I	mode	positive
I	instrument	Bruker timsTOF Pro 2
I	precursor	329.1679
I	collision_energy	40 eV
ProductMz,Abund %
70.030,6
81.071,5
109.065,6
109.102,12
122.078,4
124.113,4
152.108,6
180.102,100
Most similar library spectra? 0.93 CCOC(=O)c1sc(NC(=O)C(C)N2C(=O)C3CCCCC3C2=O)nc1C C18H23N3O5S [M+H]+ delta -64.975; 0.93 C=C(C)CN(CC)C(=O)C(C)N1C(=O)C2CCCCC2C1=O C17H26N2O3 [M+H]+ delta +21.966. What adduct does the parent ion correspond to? [M+H]+. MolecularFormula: C16H22F2N2O3. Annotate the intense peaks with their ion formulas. 124.113 C8H14N+; 122.078 C5H10F2N+; 81.071 C6H9+; 70.030 C3H4NO+. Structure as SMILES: CC(C(=O)N1CC(CC(F)F)C1)N1C(=O)C2CCCCC2C1=O.
